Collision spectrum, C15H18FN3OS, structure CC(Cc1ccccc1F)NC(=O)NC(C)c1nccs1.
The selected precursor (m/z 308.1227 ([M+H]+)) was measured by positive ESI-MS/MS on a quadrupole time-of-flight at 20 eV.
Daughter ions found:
(112.0223, 76);
(129.0487, 100);
(137.0753, 3) C9H10F+;
(154.1032, 9) C9H13FN+;
(155.0278, 10) C6H7N2OS+
